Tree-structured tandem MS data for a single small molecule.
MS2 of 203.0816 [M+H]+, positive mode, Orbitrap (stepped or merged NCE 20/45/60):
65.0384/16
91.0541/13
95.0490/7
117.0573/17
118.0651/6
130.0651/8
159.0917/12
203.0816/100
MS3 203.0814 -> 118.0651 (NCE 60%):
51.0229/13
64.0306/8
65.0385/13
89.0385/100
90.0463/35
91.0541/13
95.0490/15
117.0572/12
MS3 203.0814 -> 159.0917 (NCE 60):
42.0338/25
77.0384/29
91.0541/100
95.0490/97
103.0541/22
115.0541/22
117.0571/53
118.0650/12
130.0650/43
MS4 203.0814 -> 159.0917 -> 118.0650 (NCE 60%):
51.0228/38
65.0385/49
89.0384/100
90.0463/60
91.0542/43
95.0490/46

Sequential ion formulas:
C11H11N2O2+ -(CO2)-> C10H11N2+ -(C2H3N)-> C8H8N+
Q: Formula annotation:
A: C11H10N2O2
Q: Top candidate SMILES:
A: Cc1cnn(-c2ccc(C(=O)O)cc2)c1
